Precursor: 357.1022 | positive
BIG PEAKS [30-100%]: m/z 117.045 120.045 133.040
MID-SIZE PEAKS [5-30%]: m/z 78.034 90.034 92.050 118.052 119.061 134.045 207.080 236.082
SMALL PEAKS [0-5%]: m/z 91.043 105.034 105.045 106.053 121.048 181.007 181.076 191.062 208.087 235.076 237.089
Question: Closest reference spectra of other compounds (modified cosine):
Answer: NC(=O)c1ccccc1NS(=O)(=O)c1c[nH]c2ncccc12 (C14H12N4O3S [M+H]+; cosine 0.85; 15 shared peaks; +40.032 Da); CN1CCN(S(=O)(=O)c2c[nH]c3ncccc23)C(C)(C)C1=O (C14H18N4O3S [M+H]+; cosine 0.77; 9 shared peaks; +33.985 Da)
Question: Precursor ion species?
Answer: [M+H]+
Question: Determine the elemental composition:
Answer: C17H16N4O3S
Question: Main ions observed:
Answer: 133.040 C7H5N2O+, 120.045 C7H6NO+, 119.061 C7H7N2+, 117.045 C7H5N2+, 92.050 C6H6N+
Question: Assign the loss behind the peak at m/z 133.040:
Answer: C10H12N2O2S
Question: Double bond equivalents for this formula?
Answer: 12
Question: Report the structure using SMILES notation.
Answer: C=CCNC(=O)c1ccccc1NS(=O)(=O)c1c[nH]c2ncccc12
Question: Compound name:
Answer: N-(prop-2-en-1-yl)-2-{1H-pyrrolo[2,3-b]pyridine-3-sulfonamido}benzamide
Question: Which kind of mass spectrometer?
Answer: Bruker timsTOF Pro 2
Question: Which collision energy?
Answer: 60 eV
Question: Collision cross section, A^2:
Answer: 178.0
